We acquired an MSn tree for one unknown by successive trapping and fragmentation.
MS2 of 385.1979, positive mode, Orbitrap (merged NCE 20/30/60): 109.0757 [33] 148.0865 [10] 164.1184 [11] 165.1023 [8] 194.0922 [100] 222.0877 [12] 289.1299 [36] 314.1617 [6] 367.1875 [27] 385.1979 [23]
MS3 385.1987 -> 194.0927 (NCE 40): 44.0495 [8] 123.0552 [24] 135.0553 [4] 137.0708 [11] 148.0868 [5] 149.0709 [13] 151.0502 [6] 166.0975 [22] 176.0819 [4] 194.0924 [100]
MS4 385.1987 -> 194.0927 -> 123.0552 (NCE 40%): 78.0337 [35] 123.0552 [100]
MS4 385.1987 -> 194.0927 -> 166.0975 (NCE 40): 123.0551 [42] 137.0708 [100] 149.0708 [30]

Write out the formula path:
C19H25N6O3+ -(C10H13N3O)-> C9H12N3O2+ -(C3H5NO)-> C6H7N2O+
C19H25N6O3+ -(C10H13N3O)-> C9H12N3O2+ -(CO)-> C8H12N3O+
adduct	[M+H]+
formula	C19H24N6O3
smiles	Cc1c(C2OCCC2NC(=O)c2cc(N3CCNC(=O)C3)ccn2)cnn1C
